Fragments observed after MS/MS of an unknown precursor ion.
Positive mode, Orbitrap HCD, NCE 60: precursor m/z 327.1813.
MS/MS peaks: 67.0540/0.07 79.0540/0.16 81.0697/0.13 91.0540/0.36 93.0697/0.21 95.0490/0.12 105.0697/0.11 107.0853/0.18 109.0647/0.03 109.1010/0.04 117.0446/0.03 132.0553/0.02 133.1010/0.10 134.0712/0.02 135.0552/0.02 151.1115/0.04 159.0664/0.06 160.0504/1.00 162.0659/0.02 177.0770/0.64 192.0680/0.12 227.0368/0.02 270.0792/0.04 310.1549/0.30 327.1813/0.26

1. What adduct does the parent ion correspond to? [M+H]+
2. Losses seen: H3N (ammonia) to 310.1549
3. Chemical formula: C18H22N4O2
4. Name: Peficitinib
5. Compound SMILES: NC(=O)c1cnc2[nH]ccc2c1NC1C2CC3CC1CC(O)(C3)C2
